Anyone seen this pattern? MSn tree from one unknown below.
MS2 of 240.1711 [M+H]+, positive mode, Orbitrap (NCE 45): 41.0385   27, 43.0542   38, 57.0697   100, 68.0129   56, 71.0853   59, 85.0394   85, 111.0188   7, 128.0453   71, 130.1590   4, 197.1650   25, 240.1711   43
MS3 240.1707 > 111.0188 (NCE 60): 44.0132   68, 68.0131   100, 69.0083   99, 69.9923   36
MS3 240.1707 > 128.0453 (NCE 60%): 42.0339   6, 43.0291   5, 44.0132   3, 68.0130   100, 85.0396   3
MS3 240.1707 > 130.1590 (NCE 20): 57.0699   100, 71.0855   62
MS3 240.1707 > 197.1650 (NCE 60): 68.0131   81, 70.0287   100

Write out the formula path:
C12H22N3O2+ -(C8H19N)-> C4H3N2O2+
C12H22N3O2+ -(C8H16)-> C4H6N3O2+
C12H22N3O2+ -(C4H2N2O2)-> C8H20N+
C12H22N3O2+ -(CHNO)-> C11H21N2O+
{"formula": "C12H21N3O2", "smiles": "CCCCCCCCNc1cc(=O)[nH]c(=O)[nH]1"}
